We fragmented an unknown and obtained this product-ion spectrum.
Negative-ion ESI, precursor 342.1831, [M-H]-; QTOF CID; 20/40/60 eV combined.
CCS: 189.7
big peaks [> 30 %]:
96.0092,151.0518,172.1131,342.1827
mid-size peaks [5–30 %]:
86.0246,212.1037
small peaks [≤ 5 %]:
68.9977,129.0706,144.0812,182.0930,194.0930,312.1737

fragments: 212.1037 C9H14N3O3-, 172.1131 C12H14N-, 151.0518 C7H7N2O2-, 96.0092 C4H2NO2-, 86.0246 C3H4NO2-
formula: C19H25N3O3
smiles: CCc1cc(CNC(=O)N(CCO)C2CCCc3ccccc32)on1
